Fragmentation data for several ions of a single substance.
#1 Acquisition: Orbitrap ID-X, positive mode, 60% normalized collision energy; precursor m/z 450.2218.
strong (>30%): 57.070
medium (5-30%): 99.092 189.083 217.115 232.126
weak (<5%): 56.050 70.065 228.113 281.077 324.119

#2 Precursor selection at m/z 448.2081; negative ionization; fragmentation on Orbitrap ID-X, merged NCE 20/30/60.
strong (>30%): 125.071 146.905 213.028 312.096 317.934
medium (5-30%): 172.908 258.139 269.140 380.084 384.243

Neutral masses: 449.2145 from 450.2218 as [M+H]+; 449.2154 from 448.2081 as [M-H]-.
Elemental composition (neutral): C23H32FN3O3S
Can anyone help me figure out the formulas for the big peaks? from the [M+H]+ precursor, 189.083 C11H10FN2+; 99.092 C5H11N2+; 57.070 C4H9+; 56.050 C3H6N+
Propose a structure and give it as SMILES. CCCC(CCC)C(=O)N1CCCN(C2=NS(=O)(=O)C(c3ccc(F)cc3)=C2C)CC1
Identity: 1-{4-[5-(4-FLUOROPHENYL)-4-METHYL-1,1-DIOXIDO-3-ISOTHIAZOLYL]-1,4-DIAZEPAN-1-YL}-2-PROPYL-1-PENTANONE
